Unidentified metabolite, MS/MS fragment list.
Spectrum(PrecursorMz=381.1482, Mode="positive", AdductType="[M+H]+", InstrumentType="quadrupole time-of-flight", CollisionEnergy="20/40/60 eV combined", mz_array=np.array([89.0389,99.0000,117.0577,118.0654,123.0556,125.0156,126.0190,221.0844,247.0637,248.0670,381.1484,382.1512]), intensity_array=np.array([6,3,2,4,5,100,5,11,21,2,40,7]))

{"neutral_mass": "380.1404", "precursor_ion": "C21H22ClN4O+", "fragments": "247.0637 C13H12ClN2O+; 221.0844 C12H14ClN2+; 125.0156 C7H6Cl+", "diagnostic_ions": "125.0156 = chlorobenzyl", "formula": "C21H21ClN4O", "rdbe": "13", "groups": "amide; benzene ring; pyridine; pyrazole; aryl chloride", "smiles": "Cc1nn(Cc2ccccc2Cl)c(C)c1C(=O)NC1CC1c1cccnc1"}
